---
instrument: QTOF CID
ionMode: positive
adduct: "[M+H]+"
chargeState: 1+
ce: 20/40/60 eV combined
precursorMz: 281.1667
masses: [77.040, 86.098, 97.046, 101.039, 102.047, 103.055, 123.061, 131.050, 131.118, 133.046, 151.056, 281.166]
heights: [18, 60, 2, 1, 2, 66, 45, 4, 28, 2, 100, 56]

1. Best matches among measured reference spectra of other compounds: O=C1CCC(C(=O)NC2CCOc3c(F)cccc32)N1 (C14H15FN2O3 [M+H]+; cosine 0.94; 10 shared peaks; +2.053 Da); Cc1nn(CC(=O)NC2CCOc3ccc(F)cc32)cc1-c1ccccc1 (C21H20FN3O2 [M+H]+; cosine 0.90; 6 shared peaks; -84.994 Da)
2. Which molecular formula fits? C15H21FN2O2
3. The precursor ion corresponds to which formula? C15H22FN2O2+
4. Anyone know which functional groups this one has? amide; tertiary amine; benzene ring; aryl fluoride
5. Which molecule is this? 2-(diethylamino)-N-(8-fluoro-3,4-dihydro-2H-1-benzopyran-4-yl)acetamide
6. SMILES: CCN(CC)CC(=O)NC1CCOc2c(F)cccc21
